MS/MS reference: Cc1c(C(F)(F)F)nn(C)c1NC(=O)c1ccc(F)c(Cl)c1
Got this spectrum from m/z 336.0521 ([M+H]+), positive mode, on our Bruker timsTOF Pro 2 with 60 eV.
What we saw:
(74.016, 4)
(93.014, 2)
(108.985, 18)
(128.991, 100) (C6H3ClF+)
(147.001, 2)
(156.991, 59)
